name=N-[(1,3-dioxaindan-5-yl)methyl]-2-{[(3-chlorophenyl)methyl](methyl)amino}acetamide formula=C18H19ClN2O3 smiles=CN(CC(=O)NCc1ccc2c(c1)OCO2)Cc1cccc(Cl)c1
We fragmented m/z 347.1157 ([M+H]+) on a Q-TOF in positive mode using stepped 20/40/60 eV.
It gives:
major [>30%]: 125.016 [C7H6Cl+]; 135.045 [C8H7O2+] | moderate [5-30%]: 77.039 [C6H5+]; 168.058 [C9H11ClN+]; 347.116 [C18H20ClN2O3+] | minor [<5%]: 105.034 [C7H5O+]
